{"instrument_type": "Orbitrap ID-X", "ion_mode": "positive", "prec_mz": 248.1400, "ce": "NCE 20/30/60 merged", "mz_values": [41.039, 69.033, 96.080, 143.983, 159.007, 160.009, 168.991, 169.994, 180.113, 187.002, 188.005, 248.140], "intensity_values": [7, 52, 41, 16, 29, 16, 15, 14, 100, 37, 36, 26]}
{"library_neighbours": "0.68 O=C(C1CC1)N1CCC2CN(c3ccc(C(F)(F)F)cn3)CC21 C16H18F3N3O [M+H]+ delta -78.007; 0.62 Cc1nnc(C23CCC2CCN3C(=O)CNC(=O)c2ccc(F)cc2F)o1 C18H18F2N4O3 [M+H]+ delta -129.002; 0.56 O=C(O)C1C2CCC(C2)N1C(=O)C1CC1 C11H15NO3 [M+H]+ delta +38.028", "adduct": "[M+H-H2O]+", "formula": "C13H19N3O3", "fragments": "180.113 C9H14N3O+; 96.080 C6H10N+; 69.033 C4H5O+; 41.039 C3H5+", "groups": "amide; alcohol; piperidine", "smiles": "Cc1noc(CC2(O)CCCN(C(=O)C3CC3)C2)n1"}
